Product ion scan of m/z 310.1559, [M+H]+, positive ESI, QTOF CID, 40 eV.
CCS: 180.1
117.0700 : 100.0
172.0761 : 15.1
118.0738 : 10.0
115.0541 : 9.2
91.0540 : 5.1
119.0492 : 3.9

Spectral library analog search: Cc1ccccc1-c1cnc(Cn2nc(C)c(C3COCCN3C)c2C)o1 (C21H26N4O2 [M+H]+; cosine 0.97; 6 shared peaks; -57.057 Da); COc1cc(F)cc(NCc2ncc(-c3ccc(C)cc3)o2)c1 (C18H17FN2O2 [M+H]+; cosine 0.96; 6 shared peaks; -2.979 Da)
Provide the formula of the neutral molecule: C18H19N3O2
Write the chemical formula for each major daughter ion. 172.0761 C11H10NO+, 91.0540 C7H7+
Detected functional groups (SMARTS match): alcohol; benzene ring; pyrazole
Exam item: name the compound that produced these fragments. 1-{[5-(4-methylphenyl)-1,3-oxazol-2-yl]methyl}-4,5,6,7-tetrahydro-1H-indazol-6-ol
Can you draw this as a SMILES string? Cc1ccc(-c2cnc(Cn3ncc4c3CC(O)CC4)o2)cc1
